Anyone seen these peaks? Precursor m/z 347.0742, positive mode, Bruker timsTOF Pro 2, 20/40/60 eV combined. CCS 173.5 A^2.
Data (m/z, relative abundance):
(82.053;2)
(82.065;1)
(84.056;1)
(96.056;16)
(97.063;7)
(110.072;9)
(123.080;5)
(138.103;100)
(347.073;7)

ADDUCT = [M+H]+
CANDIDATE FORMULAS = C13H16ClFN4O2S (+0.8 ppm), C11H7FN10O3 (-5.0 ppm), C7H16F5N4O2PS (+5.1 ppm); 121 CHNOPSFCl formulas within 10 ppm
FORMULA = C13H16ClFN4O2S
SMILES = S(=O)(=O)(NC(c1nnc(C)[nH]1)C(C)C)c1c(F)cccc1Cl
